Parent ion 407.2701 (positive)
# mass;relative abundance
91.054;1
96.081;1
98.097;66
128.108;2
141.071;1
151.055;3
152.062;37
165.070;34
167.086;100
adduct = [M+H]+
candidate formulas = C21H37F3N2S (-0.3 ppm), C26H34N2O2 (+2.0 ppm), C25H39ClO2 (-2.5 ppm), C15H34N8O5 (-5.9 ppm), C14H31F5N8 (+9.0 ppm); 37 CHNOPSFCl formulas within 10 ppm
formula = C26H34N2O2
fragments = 167.086 C13H11+, 165.070 C13H9+, 98.097 C6H12N+
smiles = CC1CN(CC2CCN(C(=O)C(c3ccccc3)c3ccccc3)CC2)CC(C)O1
instrument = Bruker timsTOF Pro 2
collision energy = 60 eV
ccs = 198.8
